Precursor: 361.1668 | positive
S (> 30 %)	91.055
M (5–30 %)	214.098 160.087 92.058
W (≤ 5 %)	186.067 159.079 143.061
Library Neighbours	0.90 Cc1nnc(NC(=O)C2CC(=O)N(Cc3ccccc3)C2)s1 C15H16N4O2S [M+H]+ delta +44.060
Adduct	[M+H]+
Formula	C21H20N4O2
Smiles	O=C(Nc1cccc(-c2ncc[nH]2)c1)C1CC(=O)N(Cc2ccccc2)C1
Instrument	Bruker timsTOF Pro 2
Collision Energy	60 eV
Ccs	182.8
